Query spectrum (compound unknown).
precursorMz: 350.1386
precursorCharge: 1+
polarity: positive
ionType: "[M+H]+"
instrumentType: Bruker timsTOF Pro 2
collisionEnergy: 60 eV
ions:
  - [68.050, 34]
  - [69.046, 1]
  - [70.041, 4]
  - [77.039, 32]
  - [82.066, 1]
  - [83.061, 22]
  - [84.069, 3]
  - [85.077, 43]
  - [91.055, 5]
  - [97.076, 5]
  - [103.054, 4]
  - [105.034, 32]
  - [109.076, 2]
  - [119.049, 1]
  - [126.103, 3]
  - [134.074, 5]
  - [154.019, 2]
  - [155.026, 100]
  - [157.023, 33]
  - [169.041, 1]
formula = C16H20ClN5O2
smiles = COc1ccc(CCC(=O)N2CC(N)C(n3ccnn3)C2)cc1Cl
